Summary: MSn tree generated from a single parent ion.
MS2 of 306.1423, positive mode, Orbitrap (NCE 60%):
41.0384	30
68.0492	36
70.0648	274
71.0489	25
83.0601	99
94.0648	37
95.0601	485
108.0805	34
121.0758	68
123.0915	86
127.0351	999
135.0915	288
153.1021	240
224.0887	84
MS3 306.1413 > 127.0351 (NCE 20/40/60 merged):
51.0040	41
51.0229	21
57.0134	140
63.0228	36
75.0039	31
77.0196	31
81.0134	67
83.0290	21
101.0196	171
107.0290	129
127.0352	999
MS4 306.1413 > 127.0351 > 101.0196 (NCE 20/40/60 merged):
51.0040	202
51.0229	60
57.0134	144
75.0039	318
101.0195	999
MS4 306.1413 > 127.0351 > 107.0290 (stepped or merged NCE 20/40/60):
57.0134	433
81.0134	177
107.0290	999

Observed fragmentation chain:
C16H18F2N3O+ -(C9H13N3O)-> C7H5F2+ -(C2H2)-> C5H3F2+
C16H18F2N3O+ -(C9H13N3O)-> C7H5F2+ -(FH)-> C7H4F+
{"adduct": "[M+H]+", "formula": "C16H17F2N3O", "smiles": "Cc1cnn(CC2CN(C(=O)Cc3ccc(F)cc3F)C2)c1"}
